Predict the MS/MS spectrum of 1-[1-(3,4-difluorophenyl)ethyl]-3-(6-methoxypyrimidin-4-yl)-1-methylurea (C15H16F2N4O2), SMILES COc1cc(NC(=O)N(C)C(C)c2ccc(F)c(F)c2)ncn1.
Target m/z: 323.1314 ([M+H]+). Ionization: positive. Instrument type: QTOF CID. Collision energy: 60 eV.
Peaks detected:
strong (>30%): 101.039 141.052
medium (5-30%): 75.023 85.040 91.054 111.019 115.036 121.045
CCS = 171.1
